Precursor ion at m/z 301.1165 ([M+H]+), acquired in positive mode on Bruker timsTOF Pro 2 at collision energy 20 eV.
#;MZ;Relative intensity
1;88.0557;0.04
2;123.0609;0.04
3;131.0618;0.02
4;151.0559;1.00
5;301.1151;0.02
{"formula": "C14H15F3N2O2", "precursor_ion": "C14H16F3N2O2+", "fragments": "151.0559 C9H8FO+, 123.0609 C8H8F+, 88.0557 C4H7FN+", "smiles": "O=C(NC1CC(F)(F)C1)NC1CCOc2ccc(F)cc21"}
